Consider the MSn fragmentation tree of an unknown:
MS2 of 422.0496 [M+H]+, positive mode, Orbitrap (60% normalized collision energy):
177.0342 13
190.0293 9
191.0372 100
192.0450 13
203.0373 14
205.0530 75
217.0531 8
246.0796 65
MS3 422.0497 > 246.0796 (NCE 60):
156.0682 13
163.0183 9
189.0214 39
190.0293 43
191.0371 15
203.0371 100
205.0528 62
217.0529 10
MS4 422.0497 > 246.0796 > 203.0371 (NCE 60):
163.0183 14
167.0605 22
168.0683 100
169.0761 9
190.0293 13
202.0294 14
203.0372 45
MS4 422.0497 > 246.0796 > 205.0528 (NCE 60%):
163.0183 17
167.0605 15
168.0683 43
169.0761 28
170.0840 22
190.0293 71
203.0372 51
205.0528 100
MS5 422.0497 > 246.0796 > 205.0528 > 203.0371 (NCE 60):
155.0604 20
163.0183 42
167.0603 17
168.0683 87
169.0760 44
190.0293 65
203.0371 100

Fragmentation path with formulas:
C19H18Cl2N3O2S+ -(C6H5ClO2S)-> C13H13ClN3+ -(C2H5N)-> C11H8ClN2+
C19H18Cl2N3O2S+ -(C6H5ClO2S)-> C13H13ClN3+ -(C2H3N)-> C11H10ClN2+ -(H2)-> C11H8ClN2+
1. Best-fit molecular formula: C19H17Cl2N3O2S
2. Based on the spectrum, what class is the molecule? Organoheterocyclic compounds > Diazinanes > Piperazines
3. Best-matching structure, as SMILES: O=S(=O)(c1ccc(Cl)cc1)N1CCN(c2ccnc3cc(Cl)ccc23)CC1
